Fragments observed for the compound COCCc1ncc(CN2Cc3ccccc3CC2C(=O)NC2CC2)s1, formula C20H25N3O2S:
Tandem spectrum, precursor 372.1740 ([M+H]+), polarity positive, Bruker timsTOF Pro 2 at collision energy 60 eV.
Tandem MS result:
mz  RA [%]
132.082  100
130.066  94
124.022  84
126.038  24
98.007  15
103.055  10
115.055  9
70.996  8
CCS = 190.0
